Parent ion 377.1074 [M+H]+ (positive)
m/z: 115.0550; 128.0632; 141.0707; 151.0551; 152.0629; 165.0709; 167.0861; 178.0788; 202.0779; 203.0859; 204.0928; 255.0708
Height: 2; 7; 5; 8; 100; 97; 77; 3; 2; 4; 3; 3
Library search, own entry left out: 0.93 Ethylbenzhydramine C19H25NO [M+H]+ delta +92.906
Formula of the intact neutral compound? C20H16N4O2S
Any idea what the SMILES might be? c1ccccc1C(OC(=O)c1sc(-c2nnc[nH]2)nc1C)c1ccccc1
What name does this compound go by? diphenylmethyl 4-methyl-2-(4H-1,2,4-triazol-3-yl)-1,3-thiazole-5-carboxylate
Which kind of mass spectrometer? Bruker timsTOF Pro 2
CE: 60 eV
CCS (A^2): 196.0
